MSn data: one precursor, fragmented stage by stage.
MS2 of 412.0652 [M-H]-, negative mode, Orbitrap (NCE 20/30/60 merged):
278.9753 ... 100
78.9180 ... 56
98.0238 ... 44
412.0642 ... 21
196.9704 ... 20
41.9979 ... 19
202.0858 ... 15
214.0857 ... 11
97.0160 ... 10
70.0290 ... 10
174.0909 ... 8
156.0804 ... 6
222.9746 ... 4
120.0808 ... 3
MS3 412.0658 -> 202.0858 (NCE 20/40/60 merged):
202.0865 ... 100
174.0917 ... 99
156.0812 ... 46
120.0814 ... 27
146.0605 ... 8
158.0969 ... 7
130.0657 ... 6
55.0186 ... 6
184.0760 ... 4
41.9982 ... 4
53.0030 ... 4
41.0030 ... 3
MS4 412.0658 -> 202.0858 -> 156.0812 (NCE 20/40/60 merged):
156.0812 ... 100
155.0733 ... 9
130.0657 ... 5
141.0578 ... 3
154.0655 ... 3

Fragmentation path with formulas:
C20H19BrN3O2- -(C8H7BrN2)-> C12H12NO2- -(CH2O2)-> C11H10N-
Anyone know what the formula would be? C20H20BrN3O2
Candidate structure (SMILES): c1cc(C=NNC(=O)C2CC(=O)N(c3ccc(C)cc3C)C2)ccc1Br
Record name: N'-[(E)-(4-bromophenyl)methylidene]-1-(2,4-dimethylphenyl)-5-oxopyrrolidine-3-carbohydrazide
